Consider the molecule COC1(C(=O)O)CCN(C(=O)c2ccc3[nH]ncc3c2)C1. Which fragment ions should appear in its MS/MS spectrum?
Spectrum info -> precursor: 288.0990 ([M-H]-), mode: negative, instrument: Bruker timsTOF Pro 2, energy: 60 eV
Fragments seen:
# 30-100%
116.0382 [C7H4N2-] 117.0475 [C7H5N2-]
# 5-30%
142.0419 [C8H4N3-] 145.0401 [C8H5N2O-]
Collision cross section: 172.6
